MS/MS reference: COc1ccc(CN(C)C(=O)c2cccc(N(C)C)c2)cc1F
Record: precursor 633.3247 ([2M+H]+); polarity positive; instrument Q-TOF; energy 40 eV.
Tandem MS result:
134.097 6
139.056 82 C8H8FO+
148.076 9 C9H10NO+
177.103 3 C10H13N2O+
191.118 21 C11H15N2O+
317.166 100 C18H22FN2O2+
